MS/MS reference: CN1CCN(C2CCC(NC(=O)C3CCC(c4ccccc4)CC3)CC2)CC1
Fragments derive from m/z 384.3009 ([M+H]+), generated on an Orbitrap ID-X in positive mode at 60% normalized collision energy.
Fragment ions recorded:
44.0493;43,
56.0493;263,
58.0649;350,
67.0539;31,
70.0649;67,
79.0540;67,
81.0696;599,
91.0540;723,
98.0962;182,
99.0914;118,
101.1071;1000,
117.0696;81,
159.1167;132,
181.1702;43,
186.1278;21,
198.1967;22,
204.1386;205
